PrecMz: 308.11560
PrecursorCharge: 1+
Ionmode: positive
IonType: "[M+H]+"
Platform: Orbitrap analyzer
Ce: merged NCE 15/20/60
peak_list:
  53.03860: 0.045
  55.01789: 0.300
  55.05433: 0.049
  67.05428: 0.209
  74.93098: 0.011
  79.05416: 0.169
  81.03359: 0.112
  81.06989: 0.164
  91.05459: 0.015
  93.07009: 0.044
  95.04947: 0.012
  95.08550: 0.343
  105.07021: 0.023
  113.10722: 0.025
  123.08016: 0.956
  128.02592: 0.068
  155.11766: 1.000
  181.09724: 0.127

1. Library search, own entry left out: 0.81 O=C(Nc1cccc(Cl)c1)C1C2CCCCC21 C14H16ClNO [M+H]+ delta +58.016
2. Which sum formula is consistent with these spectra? C15H18ClN3O2
3. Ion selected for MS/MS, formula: C15H19ClN3O2+
4. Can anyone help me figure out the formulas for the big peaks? 155.11766 C8H15N2O+; 123.08016 C8H11O+; 95.08550 C7H11+
5. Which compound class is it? Benzenoids > Benzene and substituted derivatives > N-phenylureas
6. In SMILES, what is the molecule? O=C(NNC(=O)C1C2CCCCC21)Nc1ccc(Cl)cc1
